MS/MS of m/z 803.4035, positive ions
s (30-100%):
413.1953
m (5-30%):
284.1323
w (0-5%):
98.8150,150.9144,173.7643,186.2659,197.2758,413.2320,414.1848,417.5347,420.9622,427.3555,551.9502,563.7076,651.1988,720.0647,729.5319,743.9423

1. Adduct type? [2M+Na]+
2. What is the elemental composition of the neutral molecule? C23H26N4O2
3. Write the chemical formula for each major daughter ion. 413.1953 C23H26N4NaO2+
4. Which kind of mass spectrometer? Bruker timsTOF Pro 2
5. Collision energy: stepped 20/40/60 eV
